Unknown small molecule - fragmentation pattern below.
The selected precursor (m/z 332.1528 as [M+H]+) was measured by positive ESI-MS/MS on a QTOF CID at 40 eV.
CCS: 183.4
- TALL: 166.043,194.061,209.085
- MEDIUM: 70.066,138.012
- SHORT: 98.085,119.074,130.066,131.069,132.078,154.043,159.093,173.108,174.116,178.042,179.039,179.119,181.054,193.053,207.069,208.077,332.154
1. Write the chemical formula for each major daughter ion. 209.085 C11H14ClN2+, 166.043 C9H9ClN+, 138.012 C7H5ClN+
2. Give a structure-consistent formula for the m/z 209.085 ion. C11H14ClN2+
3. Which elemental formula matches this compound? C18H22ClN3O
4. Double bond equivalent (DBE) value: 9
5. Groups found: tertiary amine; aniline nitrogen; benzene ring; piperazine; aryl chloride
6. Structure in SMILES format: C1CCc2c(CN3CCN(c4ccccc4Cl)CC3)noc2C1
